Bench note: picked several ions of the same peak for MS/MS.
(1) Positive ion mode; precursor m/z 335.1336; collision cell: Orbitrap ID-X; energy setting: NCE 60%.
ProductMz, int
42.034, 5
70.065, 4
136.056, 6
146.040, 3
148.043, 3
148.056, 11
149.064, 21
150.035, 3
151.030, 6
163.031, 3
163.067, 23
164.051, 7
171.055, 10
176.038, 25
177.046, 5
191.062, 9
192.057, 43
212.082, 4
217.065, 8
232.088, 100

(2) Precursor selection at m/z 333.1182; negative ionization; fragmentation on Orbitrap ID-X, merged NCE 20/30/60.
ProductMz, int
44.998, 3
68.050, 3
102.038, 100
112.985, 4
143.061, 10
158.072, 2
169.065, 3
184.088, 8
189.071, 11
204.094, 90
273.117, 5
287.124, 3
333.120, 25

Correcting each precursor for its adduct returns 334.1263 from 335.1336 as [M+H]+; 334.1255 from 333.1182 as [M-H]-.
{"formula": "C16H19FN4OS", "fragments": "from the [M+H]+ precursor, 232.088 C12H11FN3O+, 191.062 C10H8FN2O+, 176.038 C9H5FN2O+, 171.055 C10H7N2O+, 163.067 C9H8FN2+", "smiles": "Cc1cc(C)n(-c2ccc(NC(=O)N3CCSCC3)cc2F)n1"}
